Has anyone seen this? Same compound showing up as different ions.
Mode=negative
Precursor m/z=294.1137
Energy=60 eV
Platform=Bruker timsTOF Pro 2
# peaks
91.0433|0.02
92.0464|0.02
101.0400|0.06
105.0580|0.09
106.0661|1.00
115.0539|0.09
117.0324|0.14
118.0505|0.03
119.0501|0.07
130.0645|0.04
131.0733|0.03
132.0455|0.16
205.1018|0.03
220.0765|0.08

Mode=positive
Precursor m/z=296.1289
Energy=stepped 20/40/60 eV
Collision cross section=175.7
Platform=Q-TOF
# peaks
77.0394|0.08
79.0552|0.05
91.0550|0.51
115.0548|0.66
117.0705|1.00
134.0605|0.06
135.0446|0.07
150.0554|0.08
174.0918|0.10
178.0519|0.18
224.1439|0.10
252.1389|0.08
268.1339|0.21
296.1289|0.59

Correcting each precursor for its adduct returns 295.1210 from 294.1137 as [M-H]-; 295.1216 from 296.1289 as [M+H]+.
What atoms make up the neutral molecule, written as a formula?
C18H17NO3
Key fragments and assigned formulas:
from the [M+H]+ precursor, 268.1339 C17H18NO2+; 178.0519 C9H8NO3+; 117.0705 C9H9+; 115.0548 C9H7+; 91.0550 C7H7+
Elucidated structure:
Cc1cc(NC(=O)C2(c3ccccc3)CC2)ccc1C(=O)O
